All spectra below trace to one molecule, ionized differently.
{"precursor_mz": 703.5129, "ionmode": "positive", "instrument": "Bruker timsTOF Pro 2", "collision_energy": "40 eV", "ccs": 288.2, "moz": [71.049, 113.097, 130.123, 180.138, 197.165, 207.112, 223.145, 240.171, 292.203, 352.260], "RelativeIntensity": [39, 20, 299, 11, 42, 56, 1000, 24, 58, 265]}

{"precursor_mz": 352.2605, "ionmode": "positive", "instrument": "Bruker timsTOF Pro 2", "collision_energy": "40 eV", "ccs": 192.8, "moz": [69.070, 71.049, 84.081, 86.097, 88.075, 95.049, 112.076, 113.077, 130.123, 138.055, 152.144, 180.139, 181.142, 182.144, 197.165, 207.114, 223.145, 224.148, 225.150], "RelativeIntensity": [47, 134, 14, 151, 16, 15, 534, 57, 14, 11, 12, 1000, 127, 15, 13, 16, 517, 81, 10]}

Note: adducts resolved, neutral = 351.2528 from 703.5129 as [2M+H]+, 351.2532 from 352.2605 as [M+H]+.
Formula: C19H33N3O3
Fragments: from the [2M+H]+ precursor, 352.260 C19H34N3O3+, 292.203 C16H26N3O2+, 223.145 C12H19N2O2+, 207.112 C11H15N2O2+, 130.123 C7H16NO+
Smiles: C1CCCN(C(=O)C2CCC(NC(=O)NC3CC3(C)OC(C)C)C2)C1
Name: 3-[(1RS,2SR)-2-methyl-2-(propan-2-yloxy)cyclopropyl]-1-[(1S,3R)-3-(piperidine-1-carbonyl)cyclopentyl]urea
